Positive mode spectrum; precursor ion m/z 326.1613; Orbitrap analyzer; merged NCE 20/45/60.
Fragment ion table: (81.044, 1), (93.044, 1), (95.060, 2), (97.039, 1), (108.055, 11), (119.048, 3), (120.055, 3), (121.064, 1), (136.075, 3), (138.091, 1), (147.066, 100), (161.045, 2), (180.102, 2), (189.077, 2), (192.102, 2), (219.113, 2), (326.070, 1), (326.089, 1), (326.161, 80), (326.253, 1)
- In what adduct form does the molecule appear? [M+H]+
- Which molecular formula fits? C17H19N5O2
- Candidate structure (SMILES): COc1ccc(NC(=O)CCNc2cnc3cnccn23)c(C)c1
- Name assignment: 3-({IMIDAZO[1,2-A]PYRAZIN-3-YL}AMINO)-N-(4-METHOXY-2-METHYLPHENYL)PROPANAMIDE
